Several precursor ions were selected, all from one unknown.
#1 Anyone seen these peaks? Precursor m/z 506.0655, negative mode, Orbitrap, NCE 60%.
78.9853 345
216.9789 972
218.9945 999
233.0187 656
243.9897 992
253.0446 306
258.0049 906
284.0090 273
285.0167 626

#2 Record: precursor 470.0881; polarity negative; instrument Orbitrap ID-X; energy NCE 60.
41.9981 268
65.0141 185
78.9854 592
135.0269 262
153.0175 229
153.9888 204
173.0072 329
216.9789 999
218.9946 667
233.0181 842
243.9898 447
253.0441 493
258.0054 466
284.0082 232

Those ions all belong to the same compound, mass 471.0961 from 506.0655 as [M+Cl]-, 471.0954 from 470.0881 as [M-H]-.
Q: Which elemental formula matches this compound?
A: C17H19F2N7O3S2
Q: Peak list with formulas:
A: from the [M+Cl]- precursor, 78.9853 CH3O2S-
Q: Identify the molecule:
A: NVP-QAV-572
Q: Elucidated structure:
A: Cc1nc(NC(=O)NCCc2nnn(CCF)n2)sc1-c1ccc(S(C)(=O)=O)c(F)c1
